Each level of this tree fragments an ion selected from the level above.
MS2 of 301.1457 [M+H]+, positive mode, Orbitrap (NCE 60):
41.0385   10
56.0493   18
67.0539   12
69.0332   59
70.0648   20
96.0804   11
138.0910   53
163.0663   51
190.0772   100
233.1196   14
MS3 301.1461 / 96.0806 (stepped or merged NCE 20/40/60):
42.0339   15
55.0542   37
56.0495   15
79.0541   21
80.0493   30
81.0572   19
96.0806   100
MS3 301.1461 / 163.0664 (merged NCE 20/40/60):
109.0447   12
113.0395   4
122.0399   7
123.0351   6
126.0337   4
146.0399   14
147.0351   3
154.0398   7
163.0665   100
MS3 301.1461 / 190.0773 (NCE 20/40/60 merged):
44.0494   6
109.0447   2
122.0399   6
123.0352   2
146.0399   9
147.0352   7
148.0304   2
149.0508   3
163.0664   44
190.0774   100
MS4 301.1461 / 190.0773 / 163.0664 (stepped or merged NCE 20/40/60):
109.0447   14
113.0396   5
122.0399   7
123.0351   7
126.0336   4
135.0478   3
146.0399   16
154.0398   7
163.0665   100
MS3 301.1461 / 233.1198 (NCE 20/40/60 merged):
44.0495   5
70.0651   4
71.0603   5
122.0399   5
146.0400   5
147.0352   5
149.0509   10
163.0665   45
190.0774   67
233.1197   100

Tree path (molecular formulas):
C16H18FN4O+, minus C10H8FN3O gives C6H10N+
C16H18FN4O+, minus C6H9NO gives C10H9FN3+, minus CHN gives C9H8FN2+
C16H18FN4O+, minus C4H4O gives C12H14FN4+
Formula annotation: C16H17FN4O
SMILES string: O=C(C1CC1)N1CCN(c2ncnc3ccc(F)cc23)CC1
